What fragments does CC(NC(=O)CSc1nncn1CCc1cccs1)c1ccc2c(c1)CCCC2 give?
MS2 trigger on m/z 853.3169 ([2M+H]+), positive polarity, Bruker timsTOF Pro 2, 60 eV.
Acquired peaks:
159.1168 → 100.0 "C12H15+"; 111.0271 → 20.4 "C6H7S+"; 111.0297 → 3.3; 427.1620 → 2.0 "C22H27N4OS2+"
